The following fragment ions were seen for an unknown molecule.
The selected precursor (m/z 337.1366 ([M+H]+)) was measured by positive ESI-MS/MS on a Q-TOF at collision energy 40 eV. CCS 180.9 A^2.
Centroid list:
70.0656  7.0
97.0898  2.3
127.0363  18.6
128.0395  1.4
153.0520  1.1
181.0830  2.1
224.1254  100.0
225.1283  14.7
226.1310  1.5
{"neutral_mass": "336.1285", "precursor_ion": "C17H19F2N2O3+", "fragments": "224.1254 C13H16F2N+; 127.0363 C7H5F2+; 70.0656 C4H8N+", "formula": "C17H18F2N2O3", "rdbe": "9", "groups": "carboxylic acid; tertiary amine; benzene ring; piperidine; aryl fluoride", "smiles": "OC(=O)c1coc(CN2CCC(Cc3c(F)cccc3F)CC2)n1"}
